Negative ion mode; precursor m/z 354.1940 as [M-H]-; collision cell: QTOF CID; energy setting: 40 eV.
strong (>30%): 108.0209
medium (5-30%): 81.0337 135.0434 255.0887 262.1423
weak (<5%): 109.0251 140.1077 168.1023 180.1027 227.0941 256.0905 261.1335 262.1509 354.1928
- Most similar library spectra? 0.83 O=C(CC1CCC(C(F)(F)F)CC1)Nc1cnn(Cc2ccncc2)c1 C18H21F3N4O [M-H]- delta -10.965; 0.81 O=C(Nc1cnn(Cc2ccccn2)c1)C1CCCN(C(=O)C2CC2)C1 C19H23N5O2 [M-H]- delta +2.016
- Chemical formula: C19H25N5O2
- Which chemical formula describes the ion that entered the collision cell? C19H24N5O2-
- Interpreted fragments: 255.0887 C13H11N4O2-, 108.0209 C4H2N3O-, 81.0337 C5H5O-
- Annotated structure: CCC(CC)N1CC(C(=O)Nc2cnn(Cc3ccccn3)c2)CC1=O
